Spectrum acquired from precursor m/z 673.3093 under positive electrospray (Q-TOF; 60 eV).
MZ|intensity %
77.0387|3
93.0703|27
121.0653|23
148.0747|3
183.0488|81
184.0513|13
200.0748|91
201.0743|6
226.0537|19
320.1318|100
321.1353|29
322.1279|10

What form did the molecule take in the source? [2M+H]+
Provide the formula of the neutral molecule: C17H24N2O3S
Fragmentation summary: 320.1318 C17H22NO3S+, 200.0748 C9H14NO2S+, 183.0488 C9H11O2S+, 121.0653 C8H9O+, 93.0703 C7H9+
Marker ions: 77.0387 = phenyl
Deduced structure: O=C(NCCc1ccccc1S(C)(=O)=O)C1CC2CC(N)C2C1
